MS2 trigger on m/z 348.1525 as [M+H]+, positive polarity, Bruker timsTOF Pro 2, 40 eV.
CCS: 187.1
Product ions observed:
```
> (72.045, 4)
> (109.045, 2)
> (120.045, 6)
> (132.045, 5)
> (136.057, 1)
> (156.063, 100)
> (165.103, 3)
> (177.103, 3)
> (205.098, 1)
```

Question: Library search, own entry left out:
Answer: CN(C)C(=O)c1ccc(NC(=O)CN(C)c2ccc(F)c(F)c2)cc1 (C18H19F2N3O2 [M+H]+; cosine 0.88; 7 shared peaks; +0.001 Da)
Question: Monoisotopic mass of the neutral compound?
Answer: 347.1445
Question: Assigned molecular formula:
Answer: C18H19F2N3O2
Question: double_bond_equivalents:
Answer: 10
Question: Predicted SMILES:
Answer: c1cc(NC(=O)CN(C)c2c(F)cccc2F)ccc1C(=O)N(C)C
